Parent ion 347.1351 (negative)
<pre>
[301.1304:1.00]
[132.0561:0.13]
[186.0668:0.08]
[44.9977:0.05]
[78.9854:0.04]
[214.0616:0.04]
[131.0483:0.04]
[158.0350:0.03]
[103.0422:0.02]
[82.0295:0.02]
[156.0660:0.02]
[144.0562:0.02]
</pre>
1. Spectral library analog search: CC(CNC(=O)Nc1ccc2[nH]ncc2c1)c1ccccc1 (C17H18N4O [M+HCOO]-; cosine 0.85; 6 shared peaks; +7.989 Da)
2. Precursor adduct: [M+HCOO]-
3. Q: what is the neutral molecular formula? C15H18N4O3
4. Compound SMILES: [nH]1ncc2cc(NC(=O)C3CC(=O)N(CCOC)C3)ccc12
5. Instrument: Orbitrap ID-X
6. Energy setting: merged NCE 15/20/60
